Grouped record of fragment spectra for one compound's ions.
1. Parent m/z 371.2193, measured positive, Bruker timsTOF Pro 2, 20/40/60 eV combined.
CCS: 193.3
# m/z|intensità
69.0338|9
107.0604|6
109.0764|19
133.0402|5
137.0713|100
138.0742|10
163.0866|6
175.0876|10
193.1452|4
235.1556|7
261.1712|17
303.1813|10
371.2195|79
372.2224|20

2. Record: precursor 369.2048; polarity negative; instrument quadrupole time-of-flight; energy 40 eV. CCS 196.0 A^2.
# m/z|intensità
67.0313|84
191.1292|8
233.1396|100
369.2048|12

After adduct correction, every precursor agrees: 370.2120 from 371.2193 as [M+H]+, 370.2121 from 369.2048 as [M-H]-.
1. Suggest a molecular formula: C19H26N6O2
2. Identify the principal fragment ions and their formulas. from the [M+H]+ precursor, 303.1813 C16H23N4O2+, 261.1712 C14H21N4O+, 175.0876 C10H11N2O+, 137.0713 C7H9N2O+, 109.0764 C6H9N2+
3. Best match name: N-{6-[(4-acetylpiperazin-1-yl)methyl]pyridin-2-yl}-4-(1H-pyrazol-1-yl)butanamide
4. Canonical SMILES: c1ccc(NC(=O)CCCn2cccn2)nc1CN1CCN(C(C)=O)CC1
